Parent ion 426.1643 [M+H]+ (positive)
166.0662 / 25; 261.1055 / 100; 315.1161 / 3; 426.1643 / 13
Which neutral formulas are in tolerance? C13H28ClF3N5O3P (0.0 ppm), C23H24FN3O2S (-0.7 ppm), C20H22F3N3O4 (+1.8 ppm), C10H29ClFN9O2S2 (+2.8 ppm); 82 CHNOPSFCl formulas within 5 ppm
Chemical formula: C23H24FN3O2S
Precursor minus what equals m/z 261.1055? C9H8FNO
Degree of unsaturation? 13
Report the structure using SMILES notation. CCc1c(C#N)c(SCCC(=O)Nc2ccc(F)cc2)nc2c1C(=O)CC(C)(C)C2
Instrument: Orbitrap ID-X
Collision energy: NCE 20%
